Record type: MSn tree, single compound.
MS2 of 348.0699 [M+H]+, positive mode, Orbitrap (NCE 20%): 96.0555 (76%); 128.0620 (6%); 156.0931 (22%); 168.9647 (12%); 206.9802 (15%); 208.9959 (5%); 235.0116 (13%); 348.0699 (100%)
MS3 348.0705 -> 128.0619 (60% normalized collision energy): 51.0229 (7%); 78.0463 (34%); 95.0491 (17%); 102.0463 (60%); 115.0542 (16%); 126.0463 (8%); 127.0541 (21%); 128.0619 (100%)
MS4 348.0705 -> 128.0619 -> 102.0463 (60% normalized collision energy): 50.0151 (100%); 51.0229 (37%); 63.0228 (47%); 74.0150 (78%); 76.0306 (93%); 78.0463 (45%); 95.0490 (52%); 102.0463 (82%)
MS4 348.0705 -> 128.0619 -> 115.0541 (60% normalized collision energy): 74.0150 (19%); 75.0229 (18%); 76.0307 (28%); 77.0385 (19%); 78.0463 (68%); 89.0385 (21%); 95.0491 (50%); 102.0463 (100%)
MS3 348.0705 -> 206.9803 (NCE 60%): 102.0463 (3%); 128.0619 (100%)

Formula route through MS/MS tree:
C16H19BrN3O+ -(C6H11N3O)-> C10H8Br+
Formula	C16H18BrN3O
Smiles	Brc1cccc(C2(CNc3ncccn3)CCOCC2)c1
